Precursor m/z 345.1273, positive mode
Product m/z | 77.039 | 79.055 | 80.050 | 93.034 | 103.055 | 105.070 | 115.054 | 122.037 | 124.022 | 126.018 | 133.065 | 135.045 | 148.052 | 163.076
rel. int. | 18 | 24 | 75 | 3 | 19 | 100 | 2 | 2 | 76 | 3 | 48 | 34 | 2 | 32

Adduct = [M+H]+
Formula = C18H20N2O3S
Precursor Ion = C18H21N2O3S+
Fragments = 163.076 C10H11O2+; 133.065 C9H9O+; 124.022 C6H6NS+; 105.070 C8H9+; 80.050 C5H6N+
Diagnostic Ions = 77.039 = phenyl
Smiles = CC(C)(NC(=O)CSCc1ccncc1)c1ccc2c(c1)OCO2
Instrument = Bruker timsTOF Pro 2
Collision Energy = 60 eV
Ccs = 172.4
